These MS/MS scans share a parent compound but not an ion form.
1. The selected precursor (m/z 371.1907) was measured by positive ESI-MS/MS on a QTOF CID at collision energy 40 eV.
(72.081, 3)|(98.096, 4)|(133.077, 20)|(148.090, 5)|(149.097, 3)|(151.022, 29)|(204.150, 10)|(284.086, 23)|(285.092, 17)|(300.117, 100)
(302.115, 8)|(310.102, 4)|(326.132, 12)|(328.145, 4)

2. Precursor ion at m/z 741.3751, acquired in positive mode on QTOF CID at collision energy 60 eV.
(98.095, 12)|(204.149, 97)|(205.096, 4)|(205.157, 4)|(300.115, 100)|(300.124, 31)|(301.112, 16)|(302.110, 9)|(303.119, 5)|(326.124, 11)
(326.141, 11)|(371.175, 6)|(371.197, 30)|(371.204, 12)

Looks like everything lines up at 370.1834 from 371.1907 as [M+H]+, 370.1839 from 741.3751 as [2M+H]+ neutral.
Composition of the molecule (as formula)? C20H26N4OS. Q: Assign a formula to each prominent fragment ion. from the [2M+H]+ precursor, 300.115 C16H18N3OS+, 204.149 C12H18N3+, 98.095 C6H12N+. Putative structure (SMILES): CCN1CCN(c2ccc(CNC(=O)c3ccc(SC)cc3)cn2)CC1.
